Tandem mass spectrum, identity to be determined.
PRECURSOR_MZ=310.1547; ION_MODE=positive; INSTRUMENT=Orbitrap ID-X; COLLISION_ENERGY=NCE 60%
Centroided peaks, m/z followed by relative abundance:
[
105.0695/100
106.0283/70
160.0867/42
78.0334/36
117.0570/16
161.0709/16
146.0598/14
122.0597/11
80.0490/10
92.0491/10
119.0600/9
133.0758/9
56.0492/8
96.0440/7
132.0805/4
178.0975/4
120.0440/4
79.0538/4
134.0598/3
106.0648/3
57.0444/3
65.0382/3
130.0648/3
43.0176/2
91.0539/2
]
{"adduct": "[M+H]+", "neutral_mass": "309.1477", "formula": "C18H19N3O2", "rdbe": "11", "name": "3-methyl-1-[(4-methylphenyl)acetyl]-5-(3-pyridinyl)-4,5-dihydro-1H-pyrazol-5-ol", "smiles": "CC1=NN(C(=O)Cc2ccc(C)cc2)C(O)(c2cccnc2)C1"}
